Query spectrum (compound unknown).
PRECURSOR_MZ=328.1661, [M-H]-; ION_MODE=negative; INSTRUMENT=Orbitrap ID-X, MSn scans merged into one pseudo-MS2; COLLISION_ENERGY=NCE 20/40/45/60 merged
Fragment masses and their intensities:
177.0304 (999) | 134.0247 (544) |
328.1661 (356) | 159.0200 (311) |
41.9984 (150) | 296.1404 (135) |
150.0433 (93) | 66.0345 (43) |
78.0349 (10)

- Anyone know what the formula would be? C18H23N3O3
- Structure, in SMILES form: COc1ccc(C(N)=O)cc1NC(=O)C(CC(C)C)n1cccc1
